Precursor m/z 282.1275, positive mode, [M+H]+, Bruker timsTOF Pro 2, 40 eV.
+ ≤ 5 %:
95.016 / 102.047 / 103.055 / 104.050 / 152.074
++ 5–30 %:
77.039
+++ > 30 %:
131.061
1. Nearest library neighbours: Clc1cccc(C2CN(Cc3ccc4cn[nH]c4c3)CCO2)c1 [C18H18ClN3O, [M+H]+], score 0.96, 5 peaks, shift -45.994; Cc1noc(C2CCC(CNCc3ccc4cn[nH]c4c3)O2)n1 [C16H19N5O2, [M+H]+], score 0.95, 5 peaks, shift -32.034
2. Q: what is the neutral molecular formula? C13H19N3O2S
3. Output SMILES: CCN(CCS(C)(=O)=O)Cc1ccc2cn[nH]c2c1
